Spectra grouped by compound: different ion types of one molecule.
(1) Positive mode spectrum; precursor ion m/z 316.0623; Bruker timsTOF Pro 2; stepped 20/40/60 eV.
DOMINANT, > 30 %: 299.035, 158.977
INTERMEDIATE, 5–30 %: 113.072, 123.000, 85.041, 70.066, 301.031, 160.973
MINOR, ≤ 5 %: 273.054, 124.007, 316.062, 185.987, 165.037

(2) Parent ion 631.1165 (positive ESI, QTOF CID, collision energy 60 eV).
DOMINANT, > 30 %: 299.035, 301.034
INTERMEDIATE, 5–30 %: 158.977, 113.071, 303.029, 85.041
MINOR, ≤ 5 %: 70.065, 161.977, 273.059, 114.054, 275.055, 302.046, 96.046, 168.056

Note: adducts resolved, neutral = 315.0550 from 316.0623 as [M+H]+, 315.0546 from 631.1165 as [2M+H]+.
Q: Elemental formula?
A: C13H15Cl2N3O2
Q: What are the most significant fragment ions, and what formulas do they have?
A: from the [M+H]+ precursor, 299.035 C13H13Cl2N2O2+, 158.977 C7H5Cl2+, 123.000 C7H4Cl+, 113.072 C5H9N2O+, 85.041 C3H5N2O+
Q: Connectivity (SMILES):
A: NC(=O)N1CCC(NC(=O)Cc2cccc(Cl)c2Cl)C1
